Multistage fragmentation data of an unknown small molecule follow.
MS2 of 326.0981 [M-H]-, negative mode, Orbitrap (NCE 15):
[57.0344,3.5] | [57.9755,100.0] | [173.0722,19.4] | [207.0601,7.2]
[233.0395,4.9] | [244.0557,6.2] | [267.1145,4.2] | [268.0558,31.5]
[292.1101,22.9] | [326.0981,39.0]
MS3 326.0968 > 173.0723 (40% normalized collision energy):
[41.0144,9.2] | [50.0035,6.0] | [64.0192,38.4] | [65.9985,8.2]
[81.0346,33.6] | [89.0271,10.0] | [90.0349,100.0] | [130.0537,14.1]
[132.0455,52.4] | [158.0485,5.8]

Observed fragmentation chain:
C17H16N3O2S- -(C7H7NOS)-> C10H9N2O-
Q: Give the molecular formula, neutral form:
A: C17H17N3O2S
Q: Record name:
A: 6-methyl-4-(5-methyl-2-furyl)-N-phenyl-2-thioxo-1,2,3,4-tetrahydro-5-pyrimidinecarboxamide
Q: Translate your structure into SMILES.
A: CC1=C(C(=O)Nc2ccccc2)C(c2ccc(C)o2)NC(=S)N1
